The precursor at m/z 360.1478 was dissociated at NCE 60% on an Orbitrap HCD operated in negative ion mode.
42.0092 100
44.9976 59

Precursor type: [M+HCOO]-
Mass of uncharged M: 315.1495
What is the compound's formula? C16H18FN5O
What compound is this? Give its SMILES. CCCCn1nnnc1NCc1ccc(-c2ccc(F)cc2)o1
Compound: 1-butyl-N-{[5-(4-fluorophenyl)furan-2-yl]methyl}-1H-tetrazol-5-amine
